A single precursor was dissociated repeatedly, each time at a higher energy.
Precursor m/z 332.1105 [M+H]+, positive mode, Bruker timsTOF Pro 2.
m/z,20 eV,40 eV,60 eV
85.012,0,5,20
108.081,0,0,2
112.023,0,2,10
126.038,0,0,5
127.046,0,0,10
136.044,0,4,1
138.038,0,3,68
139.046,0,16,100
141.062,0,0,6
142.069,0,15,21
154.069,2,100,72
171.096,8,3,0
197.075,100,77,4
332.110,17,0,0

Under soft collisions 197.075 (C9H13N2OS+) leads; under hard collisions 139.046 (C7H9NS+) leads.
FRAGMENTS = 197.075 C9H13N2OS+; 154.069 C8H12NS+; 142.069 C7H12NS+; 139.046 C7H9NS+; 138.038 C7H8NS+; 112.023 C5H6NS+; 85.012 C4H5S+
FORMULA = C13H21N3O3S2
SMILES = CC(C)c1nc(CCNC(=O)NC2CCS(=O)(=O)C2)cs1
NAME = 1-(1,1-dioxo-1lambda6-thiolan-3-yl)-3-{2-[2-(propan-2-yl)-1,3-thiazol-4-yl]ethyl}urea
